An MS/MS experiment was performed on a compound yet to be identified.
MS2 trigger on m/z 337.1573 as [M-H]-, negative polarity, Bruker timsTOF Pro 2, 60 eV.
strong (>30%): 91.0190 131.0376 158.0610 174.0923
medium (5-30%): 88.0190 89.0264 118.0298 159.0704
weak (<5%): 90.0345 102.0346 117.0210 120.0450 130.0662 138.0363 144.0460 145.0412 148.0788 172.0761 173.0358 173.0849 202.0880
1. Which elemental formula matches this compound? C17H23FN2O4
2. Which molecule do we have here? (2S)-2-{[3-fluoro-4-(3-methylbutanamido)phenyl]formamido}-3-methylbutanoic acid
3. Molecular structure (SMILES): CC(C)CC(=O)Nc1ccc(C(=O)NC(C(=O)O)C(C)C)cc1F
